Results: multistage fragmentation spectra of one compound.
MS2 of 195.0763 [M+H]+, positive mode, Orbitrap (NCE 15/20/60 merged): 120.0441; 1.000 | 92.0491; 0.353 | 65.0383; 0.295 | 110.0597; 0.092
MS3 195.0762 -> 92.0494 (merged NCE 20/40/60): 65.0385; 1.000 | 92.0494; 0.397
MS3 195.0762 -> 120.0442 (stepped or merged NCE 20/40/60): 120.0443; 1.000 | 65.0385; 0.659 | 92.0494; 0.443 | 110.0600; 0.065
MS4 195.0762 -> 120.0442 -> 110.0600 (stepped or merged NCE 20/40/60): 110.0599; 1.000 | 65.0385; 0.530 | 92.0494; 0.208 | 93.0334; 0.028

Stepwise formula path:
C9H11N2O3+ -(C3H5NO3)-> C6H6N+
C9H11N2O3+ -(C2H5NO2)-> C7H6NO+
Question: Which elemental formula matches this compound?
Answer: C9H10N2O3
Question: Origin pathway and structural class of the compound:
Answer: Amino acids and Peptides / Small peptides / Aminoacids
Question: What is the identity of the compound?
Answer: 4-Aminohippuric acid
Question: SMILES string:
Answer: Nc1ccc(C(=O)NCC(=O)O)cc1
Question: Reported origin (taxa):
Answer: Daphnia magna
